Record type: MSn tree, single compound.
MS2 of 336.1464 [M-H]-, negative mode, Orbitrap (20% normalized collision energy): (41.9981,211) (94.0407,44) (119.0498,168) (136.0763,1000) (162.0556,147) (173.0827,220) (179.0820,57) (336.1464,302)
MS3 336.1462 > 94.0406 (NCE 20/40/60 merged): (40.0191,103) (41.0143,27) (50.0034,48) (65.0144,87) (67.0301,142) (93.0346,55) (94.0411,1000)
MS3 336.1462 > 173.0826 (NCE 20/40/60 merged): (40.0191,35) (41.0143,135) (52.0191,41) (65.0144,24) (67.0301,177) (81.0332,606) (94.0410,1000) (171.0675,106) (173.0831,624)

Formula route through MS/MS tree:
C18H18N5O2- -(C14H14N2O2)-> C4H4N3-
C18H18N5O2- -(C9H9NO2)-> C9H9N4-
Question: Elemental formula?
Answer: C18H19N5O2
Question: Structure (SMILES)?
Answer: c1cccnc1Cn1ccc(NC(=O)NCCc2ccc(O)cc2)n1
